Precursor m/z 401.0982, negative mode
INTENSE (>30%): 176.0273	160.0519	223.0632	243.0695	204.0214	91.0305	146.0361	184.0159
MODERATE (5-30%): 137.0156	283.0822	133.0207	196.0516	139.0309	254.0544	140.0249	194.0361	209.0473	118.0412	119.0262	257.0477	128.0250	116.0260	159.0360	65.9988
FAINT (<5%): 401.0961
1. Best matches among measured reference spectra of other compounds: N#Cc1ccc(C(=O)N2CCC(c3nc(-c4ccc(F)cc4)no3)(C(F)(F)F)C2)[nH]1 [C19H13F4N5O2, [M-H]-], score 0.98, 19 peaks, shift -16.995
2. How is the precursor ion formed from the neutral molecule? [M-H]-
3. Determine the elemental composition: C18H13F3N6O2
4. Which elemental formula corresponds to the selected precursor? C18H12F3N6O2-
5. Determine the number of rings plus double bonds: 14
6. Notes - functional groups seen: amide; nitrile; pyridine; pyrrolidine; trifluoromethyl
7. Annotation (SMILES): N#Cc1ccc(C(=O)N2CCC(c3nc(-c4cccnc4)no3)(C(F)(F)F)C2)[nH]1
8. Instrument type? Bruker timsTOF Pro 2
9. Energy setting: 40 eV
10. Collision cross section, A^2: 187.7
